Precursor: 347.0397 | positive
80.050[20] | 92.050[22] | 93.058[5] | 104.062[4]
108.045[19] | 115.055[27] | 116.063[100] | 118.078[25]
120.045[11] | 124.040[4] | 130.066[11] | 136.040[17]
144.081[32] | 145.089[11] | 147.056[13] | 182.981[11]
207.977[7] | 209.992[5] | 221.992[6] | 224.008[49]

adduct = [M+H]+
formula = C16H15BrN2O2
smiles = O=C(O)c1cccnc1CN1CCc2c(Br)cccc2C1
instrument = Bruker timsTOF Pro 2
collision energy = 60 eV
ccs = 170.6
